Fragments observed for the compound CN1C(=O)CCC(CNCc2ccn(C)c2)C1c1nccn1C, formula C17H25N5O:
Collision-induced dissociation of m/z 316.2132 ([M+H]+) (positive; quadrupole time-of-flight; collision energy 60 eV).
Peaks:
78.0349:41[C5H4N+] 92.0507:51[C6H6N+] 93.0576:59[C6H7N+] 94.0661:999[C6H8N+]
Ion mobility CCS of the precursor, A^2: 175.2
